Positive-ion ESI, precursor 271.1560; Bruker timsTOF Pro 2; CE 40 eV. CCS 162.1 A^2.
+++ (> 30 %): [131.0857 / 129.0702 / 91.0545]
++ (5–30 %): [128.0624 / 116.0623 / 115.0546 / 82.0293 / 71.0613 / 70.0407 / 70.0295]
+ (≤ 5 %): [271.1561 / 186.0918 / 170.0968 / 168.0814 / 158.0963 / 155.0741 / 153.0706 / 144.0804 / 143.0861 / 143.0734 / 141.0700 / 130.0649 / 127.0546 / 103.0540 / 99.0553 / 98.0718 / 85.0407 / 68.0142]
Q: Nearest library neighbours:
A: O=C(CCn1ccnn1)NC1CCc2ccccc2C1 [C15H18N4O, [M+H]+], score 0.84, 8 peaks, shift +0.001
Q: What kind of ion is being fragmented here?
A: [M+H]+
Q: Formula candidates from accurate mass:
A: C15H18N4O (+2.5 ppm), C8H15FN10 (+8.2 ppm), C11H24ClFN2O2 (-8.6 ppm); 15 CHNOPSFCl formulas within 10 ppm
Q: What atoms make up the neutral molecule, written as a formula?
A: C15H18N4O
Q: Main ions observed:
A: 131.0857 C10H11+; 129.0702 C10H9+; 128.0624 C10H8+; 116.0623 C9H8+; 115.0546 C9H7+; 91.0545 C7H7+; 82.0293 C4H4NO+; 70.0295 C3H4NO+
Q: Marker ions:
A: 91.0545 = benzyl/tropylium
Q: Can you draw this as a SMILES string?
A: CCn1nncc1C(=O)NCC1Cc2ccccc2C1
